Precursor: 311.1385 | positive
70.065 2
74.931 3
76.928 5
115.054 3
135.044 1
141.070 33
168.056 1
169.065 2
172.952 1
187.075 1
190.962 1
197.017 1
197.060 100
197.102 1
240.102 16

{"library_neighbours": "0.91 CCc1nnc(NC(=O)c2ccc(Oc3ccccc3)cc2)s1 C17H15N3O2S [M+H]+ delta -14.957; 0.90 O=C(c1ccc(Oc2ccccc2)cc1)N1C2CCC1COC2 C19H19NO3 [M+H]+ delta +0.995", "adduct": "[M+H]+", "candidate_formulas": "C15H22ClF3O (+0.3 ppm), C16H20F2N2S (-1.0 ppm), C13H19ClN6O (+1.1 ppm), C18H18N2O3 (-1.7 ppm), C10H20ClFN6O2 (-2.6 ppm); 21 CHNOPSFCl formulas within 5 ppm", "formula": "C18H18N2O3", "precursor_ion": "C18H19N2O3+", "fragments": "240.102 C15H14NO2+; 197.060 C13H9O2+; 141.070 C11H9+", "smiles": "CC1C(=O)NCCN1C(=O)c1ccc(Oc2ccccc2)cc1", "instrument": "Orbitrap ID-X", "collision_energy": "NCE 60%"}
